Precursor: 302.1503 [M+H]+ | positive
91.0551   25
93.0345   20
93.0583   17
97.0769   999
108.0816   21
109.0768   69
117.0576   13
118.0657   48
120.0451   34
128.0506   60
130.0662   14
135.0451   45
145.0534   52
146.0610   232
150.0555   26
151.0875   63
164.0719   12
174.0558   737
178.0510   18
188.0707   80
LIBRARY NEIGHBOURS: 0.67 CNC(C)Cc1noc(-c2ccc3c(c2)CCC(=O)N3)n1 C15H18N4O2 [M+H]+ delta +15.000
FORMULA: C16H19N3O3
PRECURSOR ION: C16H20N3O3+
FRAGMENTS: 188.0707 C11H10NO2+, 174.0558 C10H8NO2+, 146.0610 C9H8NO+, 109.0768 C6H9N2+, 97.0769 C5H9N2+
GROUPS: ester; amide; methoxy; benzene ring; pyrazole
SMILES: O(C)C(=O)c1cccc(NC(=O)CCn2nc(C)cc2C)c1
INSTRUMENT: Bruker timsTOF Pro 2
COLLISION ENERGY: 40 eV
CCS: 176.6
